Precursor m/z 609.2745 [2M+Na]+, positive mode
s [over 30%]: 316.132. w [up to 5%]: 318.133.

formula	C16H20FNO3
fragments	316.132 C16H20FNNaO3+
instrument	Bruker timsTOF Pro 2
collision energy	20 eV
ccs	238.0
